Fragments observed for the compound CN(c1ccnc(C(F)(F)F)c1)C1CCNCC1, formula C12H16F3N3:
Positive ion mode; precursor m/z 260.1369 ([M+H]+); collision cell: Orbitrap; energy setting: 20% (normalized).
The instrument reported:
55.0542|0.04; 56.0494|0.08; 84.0807|1.00; 177.0634|0.68; 260.1369|0.17
